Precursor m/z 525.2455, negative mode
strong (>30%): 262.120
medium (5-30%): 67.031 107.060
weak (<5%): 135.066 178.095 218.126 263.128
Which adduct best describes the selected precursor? [2M-H]-. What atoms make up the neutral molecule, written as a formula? C13H17N3O3. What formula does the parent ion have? C26H33N6O6-. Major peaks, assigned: 262.120 C13H16N3O3-, 107.060 C6H7N2-, 67.031 C3H3N2-. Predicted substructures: carboxylic acid, amide, piperidine, pyrazole. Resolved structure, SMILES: C1CC1n1nccc1C(=O)N1CCC(C(=O)O)CC1. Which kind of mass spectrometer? Bruker timsTOF Pro 2. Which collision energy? 20/40/60 eV combined. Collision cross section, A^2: 232.7.
